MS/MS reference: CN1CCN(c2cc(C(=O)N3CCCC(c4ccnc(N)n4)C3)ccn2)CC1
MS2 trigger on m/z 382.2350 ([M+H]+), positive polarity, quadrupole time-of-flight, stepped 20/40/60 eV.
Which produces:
92.050	2.8%
119.061	9.2%
120.070	3.5%
121.077	7.1%
147.071	5.6%
149.073	8.2%
162.103	4.7%
164.083	2.5%
204.114	3.4%
325.179	78.1%
351.194	4.9%
382.237	100.0%
CCS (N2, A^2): 188.8
